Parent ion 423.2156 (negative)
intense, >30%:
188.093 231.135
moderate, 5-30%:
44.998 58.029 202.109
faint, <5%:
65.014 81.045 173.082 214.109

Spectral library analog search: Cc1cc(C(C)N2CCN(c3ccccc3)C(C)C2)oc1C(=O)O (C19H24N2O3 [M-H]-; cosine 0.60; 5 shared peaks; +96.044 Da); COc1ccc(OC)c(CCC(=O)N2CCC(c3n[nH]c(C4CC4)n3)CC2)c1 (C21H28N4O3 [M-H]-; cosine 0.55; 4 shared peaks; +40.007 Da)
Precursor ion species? [M+HCOO]-
Which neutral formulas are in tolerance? C21H26N6O (+1.6 ppm), C10H29ClF2N10O (-2.2 ppm), C19H31N4O2P (-2.8 ppm), C20H36ClFOS (+3.8 ppm); 25 CHNOPSFCl formulas within 5 ppm
What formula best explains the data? C21H26N6O
Precursor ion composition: C22H27N6O3-
Top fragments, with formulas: 231.135 C11H15N6-; 214.109 C11H12N5-; 81.045 C4H5N2-; 58.029 C2H4NO-
Resolved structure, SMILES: Cc1nc(NCCNC(=O)CCCc2ccccc2)cc(-n2ccnc2C)n1
Instrument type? Orbitrap ID-X
Energy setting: NCE 60
